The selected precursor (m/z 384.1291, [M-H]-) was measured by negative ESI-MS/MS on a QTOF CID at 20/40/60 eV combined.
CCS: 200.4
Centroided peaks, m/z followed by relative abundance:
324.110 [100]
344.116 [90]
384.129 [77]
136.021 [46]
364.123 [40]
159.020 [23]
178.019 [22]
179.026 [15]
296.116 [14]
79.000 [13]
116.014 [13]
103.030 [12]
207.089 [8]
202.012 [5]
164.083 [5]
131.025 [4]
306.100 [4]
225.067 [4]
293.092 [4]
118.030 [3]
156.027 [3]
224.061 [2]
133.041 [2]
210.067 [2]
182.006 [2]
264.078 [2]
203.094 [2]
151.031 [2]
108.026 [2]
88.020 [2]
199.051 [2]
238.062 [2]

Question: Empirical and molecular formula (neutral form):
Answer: C16H18F3N5O3
Question: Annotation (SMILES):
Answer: COCc1nc2n(n1)CC(NC(=O)c1cccnc1OCC(F)(F)F)CC2
